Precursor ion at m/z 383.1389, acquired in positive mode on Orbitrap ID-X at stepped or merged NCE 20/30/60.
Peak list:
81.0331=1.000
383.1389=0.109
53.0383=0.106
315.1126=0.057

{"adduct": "[M+H-H2O]+", "formula": "C24H20N2O4", "groups": "amide; benzene ring; furan", "smiles": "O=C(COc1ccc2ccccc2c1)Nc1ccccc1C(=O)NCc1ccco1"}
